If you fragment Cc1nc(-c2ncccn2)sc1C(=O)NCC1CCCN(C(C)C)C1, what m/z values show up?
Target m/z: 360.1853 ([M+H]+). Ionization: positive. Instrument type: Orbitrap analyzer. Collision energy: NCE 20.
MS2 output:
Large [30-100%] | 360.1850
Medium [5-30%] | 178.0433 204.0229
Small [0-5%] | 40.0195
